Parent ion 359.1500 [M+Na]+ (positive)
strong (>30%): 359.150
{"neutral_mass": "336.1605", "formula": "C18H25ClN2O2", "precursor_ion": "C18H25ClN2NaO2+", "instrument": "Orbitrap ID-X", "collision_energy": "stepped or merged NCE 20/30/60"}
